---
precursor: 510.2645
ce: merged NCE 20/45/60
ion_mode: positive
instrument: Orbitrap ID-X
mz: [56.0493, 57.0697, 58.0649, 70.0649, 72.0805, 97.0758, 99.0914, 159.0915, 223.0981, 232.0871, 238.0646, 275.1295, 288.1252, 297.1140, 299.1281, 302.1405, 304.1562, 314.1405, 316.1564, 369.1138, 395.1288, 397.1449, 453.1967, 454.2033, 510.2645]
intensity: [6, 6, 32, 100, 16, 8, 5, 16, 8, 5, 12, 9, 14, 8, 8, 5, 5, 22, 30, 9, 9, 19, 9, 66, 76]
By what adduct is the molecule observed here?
[M+H]+
Precursor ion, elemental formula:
C26H36N7O2S+
Interpret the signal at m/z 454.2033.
C22H28N7O2S+
Q: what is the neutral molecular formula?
C26H35N7O2S
Degree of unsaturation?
13
How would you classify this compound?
Piperazines
Suggested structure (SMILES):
Cc1cnc(Nc2ccc(N3CCN(C)CC3)cc2)nc1Nc1cccc(S(=O)(=O)NC(C)(C)C)c1
